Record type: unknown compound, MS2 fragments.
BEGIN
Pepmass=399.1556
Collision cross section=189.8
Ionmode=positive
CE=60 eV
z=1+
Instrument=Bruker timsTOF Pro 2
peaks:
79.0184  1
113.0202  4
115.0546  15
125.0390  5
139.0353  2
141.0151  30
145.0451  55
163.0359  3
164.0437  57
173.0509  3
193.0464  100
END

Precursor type [M+H]+; M(neutral) = 399.1556 - 1.0073 = 398.1483 Da.
Elemental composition C19H24F2N2O3S (+1.9 ppm, RDBE 8), picked from 141 formulas within 10 ppm.
How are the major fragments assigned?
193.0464 C11H7F2O+, loss of C8H18N2O2S
164.0437 C10H6F2+, loss of C9H19N2O3S
163.0359 C10H5F2+, loss of C9H20N2O3S
145.0451 C10H6F+, loss of C9H19FN2O3S
113.0202 C6H3F2+, loss of C13H22N2O3S
Bond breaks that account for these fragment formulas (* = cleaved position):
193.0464 *Cc1ccc(-c2cccc(F)c2F)o1
113.0202 *c1cccc(F)c1F
All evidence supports C19H24F2N2O3S with the connectivity CN(CC1CCCN(Cc2ccc(-c3cccc(F)c3F)o2)C1)S(C)(=O)=O.
